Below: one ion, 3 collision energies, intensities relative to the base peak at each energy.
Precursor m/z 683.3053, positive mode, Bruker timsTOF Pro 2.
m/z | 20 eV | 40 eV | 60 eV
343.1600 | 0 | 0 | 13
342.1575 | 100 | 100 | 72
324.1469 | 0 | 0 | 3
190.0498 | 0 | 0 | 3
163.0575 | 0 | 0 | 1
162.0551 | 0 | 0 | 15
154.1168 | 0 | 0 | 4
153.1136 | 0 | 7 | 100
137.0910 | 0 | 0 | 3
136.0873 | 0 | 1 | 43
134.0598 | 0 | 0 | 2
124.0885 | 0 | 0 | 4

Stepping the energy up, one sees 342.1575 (C17H20N5O3+) lose its lead to 153.1136 (C7H13N4+).
Ion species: [2M+H]+. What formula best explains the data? C17H19N5O3. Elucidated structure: O=C(CN1C(=O)COc2ccccc21)NCCc1nnc2n1CCC2.
